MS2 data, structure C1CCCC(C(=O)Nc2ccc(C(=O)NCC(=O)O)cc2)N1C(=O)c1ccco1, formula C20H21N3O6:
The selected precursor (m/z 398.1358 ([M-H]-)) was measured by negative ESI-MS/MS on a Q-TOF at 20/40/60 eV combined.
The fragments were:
398.137 100 C20H20N3O6-
354.147 18 C19H20N3O4-
286.121 16 C15H16N3O3-
149.072 15 C8H9N2O-
152.072 9 C8H10NO2-
92.052 7 C6H6N-
243.114 6 C14H15N2O2-
229.099 6 C13H13N2O2-
178.088 6 C10H12NO2-
180.067 5 C9H10NO3-
118.030 4 C7H4NO-
175.051 4 C9H7N2O2-
297.125 4 C17H17N2O3-
147.057 3 C8H7N2O-
158.061 2 C10H8NO-
